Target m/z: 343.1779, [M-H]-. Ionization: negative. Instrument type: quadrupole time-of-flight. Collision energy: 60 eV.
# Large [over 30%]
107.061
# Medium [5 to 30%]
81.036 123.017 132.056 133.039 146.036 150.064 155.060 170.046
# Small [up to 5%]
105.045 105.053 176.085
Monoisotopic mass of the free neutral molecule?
344.1848
Molecular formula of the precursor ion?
C18H23N4O3-
Formula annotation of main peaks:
176.085 C9H10N3O-; 133.039 C7H5N2O-; 132.056 C7H6N3-; 107.061 C6H7N2-; 81.036 C5H5O-
Fragment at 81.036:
C5H5O-
Proposed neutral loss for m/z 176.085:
C9H13NO2
What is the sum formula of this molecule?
C18H24N4O3
How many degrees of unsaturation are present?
9
Which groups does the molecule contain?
amide, lactam, furan, imidazole
Molecular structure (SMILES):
C(C)n1ccnc1C1C(C(=O)NCc2ccc(C)o2)CC(=O)N1CC
